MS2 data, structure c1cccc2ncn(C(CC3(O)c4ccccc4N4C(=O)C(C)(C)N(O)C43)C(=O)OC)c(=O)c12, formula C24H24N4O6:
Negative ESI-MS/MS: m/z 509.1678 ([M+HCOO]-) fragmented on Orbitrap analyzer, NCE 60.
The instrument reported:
130.066 2% C9H8N-
131.061 5% C8H7N2-
144.045 3% C9H6NO-
145.040 100% C8H5N2O-
159.056 4% C9H7N2O-
171.092 9% C11H11N2-
